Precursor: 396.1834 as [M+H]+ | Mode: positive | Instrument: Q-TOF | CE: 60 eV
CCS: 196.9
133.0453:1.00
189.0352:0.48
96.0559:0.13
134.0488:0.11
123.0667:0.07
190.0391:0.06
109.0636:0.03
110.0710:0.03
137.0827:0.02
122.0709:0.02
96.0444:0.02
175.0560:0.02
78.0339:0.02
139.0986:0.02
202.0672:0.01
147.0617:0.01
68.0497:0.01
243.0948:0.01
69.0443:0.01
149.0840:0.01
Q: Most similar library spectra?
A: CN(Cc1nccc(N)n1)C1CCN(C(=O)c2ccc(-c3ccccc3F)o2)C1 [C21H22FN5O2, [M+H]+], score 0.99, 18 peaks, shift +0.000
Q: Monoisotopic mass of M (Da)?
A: 395.1758
Q: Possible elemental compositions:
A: C21H22FN5O2 (+0.9 ppm), C20H26FNO6 (+4.3 ppm), C19H30N3O2PS (-8.9 ppm); 87 CHNOPSFCl formulas within 10 ppm
Q: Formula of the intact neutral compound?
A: C21H22FN5O2
Q: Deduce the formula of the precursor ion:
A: C21H23FN5O2+
Q: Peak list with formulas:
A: 189.0352 C11H6FO2+; 133.0453 C9H6F+; 123.0667 C5H7N4+; 96.0559 C4H6N3+
Q: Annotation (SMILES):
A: CN(Cc1nccc(N)n1)C1CCN(C(=O)c2ccc(-c3ccc(F)cc3)o2)C1
